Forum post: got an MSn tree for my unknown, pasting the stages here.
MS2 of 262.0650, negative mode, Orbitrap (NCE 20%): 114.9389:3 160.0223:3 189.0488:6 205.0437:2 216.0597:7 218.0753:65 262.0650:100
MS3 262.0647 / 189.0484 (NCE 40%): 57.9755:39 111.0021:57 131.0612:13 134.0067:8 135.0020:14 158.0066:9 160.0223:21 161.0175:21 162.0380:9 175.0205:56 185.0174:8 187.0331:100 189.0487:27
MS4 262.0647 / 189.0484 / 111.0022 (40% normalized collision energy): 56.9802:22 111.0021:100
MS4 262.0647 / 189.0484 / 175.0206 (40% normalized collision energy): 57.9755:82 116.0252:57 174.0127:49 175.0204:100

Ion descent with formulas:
C12H12N3O2S-, minus C2H3NO2 gives C10H9N2S-
Q: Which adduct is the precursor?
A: [M-H]-
Q: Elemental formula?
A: C12H13N3O2S
Q: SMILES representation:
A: O=C(O)CNc1ncnc2sc3c(c12)CCCC3
